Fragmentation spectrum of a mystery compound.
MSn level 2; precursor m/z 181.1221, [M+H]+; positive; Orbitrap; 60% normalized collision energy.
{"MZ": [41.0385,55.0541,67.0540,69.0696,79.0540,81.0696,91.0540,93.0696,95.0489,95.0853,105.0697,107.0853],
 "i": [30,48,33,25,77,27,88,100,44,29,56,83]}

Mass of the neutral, [M+H]+ basis: 181.1221 - 1.0073 = 180.1148 Da
A 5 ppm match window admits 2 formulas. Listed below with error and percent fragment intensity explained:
C11H16O2 -1.1 ppm, 100%
C6H17ClN4 +3.6 ppm, 0%
Since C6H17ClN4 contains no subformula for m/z 93.0696, and C11H16O2 yields C7H9+, the latter is preferred.
Fragments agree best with C11H16O2, which has 4 rings plus double bonds and a -1.1 ppm error.
Consistent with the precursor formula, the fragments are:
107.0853 C8H11+, loss of C3H6O2
105.0697 C8H9+, loss of C3H8O2
95.0489 C6H7O+, loss of C5H10O
93.0696 C7H9+, loss of C4H8O2
91.0540 C7H7+, loss of C4H10O2
79.0540 C6H7+, loss of C5H10O2
55.0541 C4H7+, loss of C7H10O2
These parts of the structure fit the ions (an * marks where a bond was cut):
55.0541 *CC(*)(C)C
Answer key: Dihydroactinidiolide (C11H16O2); SMILES O1C(=O)C=C2C(C)(C)CCCC12C
Biosynthetic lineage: Terpenoids / Apocarotenoids / Apocarotenoids (β-)
